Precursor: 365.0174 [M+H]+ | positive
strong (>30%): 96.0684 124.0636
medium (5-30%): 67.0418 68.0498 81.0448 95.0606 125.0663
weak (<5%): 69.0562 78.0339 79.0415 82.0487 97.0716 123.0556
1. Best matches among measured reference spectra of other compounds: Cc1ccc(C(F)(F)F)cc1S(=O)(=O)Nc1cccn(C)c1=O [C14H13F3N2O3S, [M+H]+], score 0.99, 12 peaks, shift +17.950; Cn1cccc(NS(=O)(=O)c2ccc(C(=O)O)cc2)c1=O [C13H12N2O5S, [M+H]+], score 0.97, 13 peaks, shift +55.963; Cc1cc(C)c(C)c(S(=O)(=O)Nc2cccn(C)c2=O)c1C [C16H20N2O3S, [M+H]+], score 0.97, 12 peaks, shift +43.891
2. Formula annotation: C13H11ClF2N2O4S
3. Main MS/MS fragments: 124.0636 C6H8N2O+, 96.0684 C5H8N2+, 95.0606 C5H7N2+
4. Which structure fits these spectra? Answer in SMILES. Cn1cccc(NS(=O)(=O)c2ccc(OC(F)F)c(Cl)c2)c1=O
5. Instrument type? Bruker timsTOF Pro 2
6. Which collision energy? 60 eV
7. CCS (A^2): 172.7
